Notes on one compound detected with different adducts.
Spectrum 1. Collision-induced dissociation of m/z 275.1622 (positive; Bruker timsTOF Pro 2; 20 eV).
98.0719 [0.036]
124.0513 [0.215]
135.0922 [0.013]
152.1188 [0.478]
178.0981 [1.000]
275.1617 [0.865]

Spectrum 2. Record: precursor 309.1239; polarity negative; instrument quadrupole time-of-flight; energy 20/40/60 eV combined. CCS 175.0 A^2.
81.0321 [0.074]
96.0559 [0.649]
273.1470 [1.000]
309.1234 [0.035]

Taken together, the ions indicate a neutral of 274.1549 from 275.1622 as [M+H]+, 274.1545 from 309.1239 as [M+Cl]-.
Which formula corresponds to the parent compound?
C13H18N6O
Annotate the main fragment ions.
from the [M+Cl]- precursor, 273.1470 C13H17N6O-, 96.0559 C4H6N3-
Putative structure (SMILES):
Cn1nccc1NC(=O)NCC1CCn2ccnc2C1
